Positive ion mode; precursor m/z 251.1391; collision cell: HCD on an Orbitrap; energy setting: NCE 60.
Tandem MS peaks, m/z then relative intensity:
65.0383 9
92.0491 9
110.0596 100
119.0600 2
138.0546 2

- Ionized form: [M+H]+
- Composition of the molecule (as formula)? C13H18N2O3
- What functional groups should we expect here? carboxylic acid; amide; pyridine
- Any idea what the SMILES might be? Cc1cccnc1C(=O)NC(CC(C)C)C(=O)O
